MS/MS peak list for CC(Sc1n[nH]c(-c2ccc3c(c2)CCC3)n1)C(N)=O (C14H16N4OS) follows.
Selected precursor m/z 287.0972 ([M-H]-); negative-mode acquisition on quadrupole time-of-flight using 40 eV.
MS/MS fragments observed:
over 30%: 184.0877	216.0602
5 to 30%: 142.0667	187.0459	199.0990	215.0527	242.0751
up to 5%: 154.0656	210.1027	214.0692	270.0721
